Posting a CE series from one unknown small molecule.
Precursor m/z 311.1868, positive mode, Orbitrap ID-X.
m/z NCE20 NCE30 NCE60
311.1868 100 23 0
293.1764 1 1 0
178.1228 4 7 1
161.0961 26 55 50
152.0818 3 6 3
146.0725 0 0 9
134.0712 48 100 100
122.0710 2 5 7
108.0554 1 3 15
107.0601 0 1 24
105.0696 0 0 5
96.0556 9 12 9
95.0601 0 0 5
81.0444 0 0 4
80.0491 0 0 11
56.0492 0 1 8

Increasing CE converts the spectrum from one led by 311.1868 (C18H23N4O+) to one led by 134.0712 (C7H8N3+).
- Which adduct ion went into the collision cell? [M+H]+
- Exercise: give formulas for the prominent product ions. 161.0961 C11H13O+; 134.0712 C7H8N3+; 108.0554 C5H6N3+; 107.0601 C6H7N2+; 96.0556 C4H6N3+
- Deduce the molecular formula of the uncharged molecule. C18H22N4O
- Structure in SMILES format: CC(C)(C)c1ccc(C(=O)N2CC(Nc3ccncn3)C2)cc1
